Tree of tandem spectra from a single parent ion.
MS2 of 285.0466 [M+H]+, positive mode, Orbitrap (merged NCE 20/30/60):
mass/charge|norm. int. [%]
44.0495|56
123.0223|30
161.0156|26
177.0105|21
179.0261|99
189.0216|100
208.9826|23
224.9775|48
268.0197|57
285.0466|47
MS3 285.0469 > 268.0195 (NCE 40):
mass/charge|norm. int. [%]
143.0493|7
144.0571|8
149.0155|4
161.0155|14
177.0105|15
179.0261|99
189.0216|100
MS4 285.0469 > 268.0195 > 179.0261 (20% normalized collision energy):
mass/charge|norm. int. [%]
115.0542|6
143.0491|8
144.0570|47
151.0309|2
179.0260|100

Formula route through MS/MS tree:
C12H14ClN2O2S+ -(H3N)-> C12H11ClNO2S+
{"formula": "C12H13ClN2O2S", "class": "Naphthalene sulfonic acids and derivatives", "smiles": "NCCNS(=O)(=O)c1cccc2c(Cl)cccc12"}
